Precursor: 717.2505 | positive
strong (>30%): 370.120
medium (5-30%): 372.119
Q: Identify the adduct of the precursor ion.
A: [2M+Na]+
Q: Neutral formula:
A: C17H21N3O3S
Q: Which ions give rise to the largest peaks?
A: 370.120 C17H21N3NaO3S+
Q: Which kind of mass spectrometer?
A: Bruker timsTOF Pro 2
Q: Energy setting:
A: 20/40/60 eV combined
Q: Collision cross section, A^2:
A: 249.9
